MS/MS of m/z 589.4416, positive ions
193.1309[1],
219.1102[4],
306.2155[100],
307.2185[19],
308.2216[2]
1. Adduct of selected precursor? [2M+Na]+
2. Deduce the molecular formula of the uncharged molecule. C15H29N3O2
3. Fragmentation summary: 306.2155 C15H29N3NaO2+, 219.1102 C10H16N2NaO2+
4. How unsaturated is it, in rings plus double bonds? 3
5. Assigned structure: O=C(CCNC(=O)NC(C)C(C)C)N1CCCCCC1
6. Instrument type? Bruker timsTOF Pro 2
7. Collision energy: 20/40/60 eV combined
8. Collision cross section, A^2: 248.0
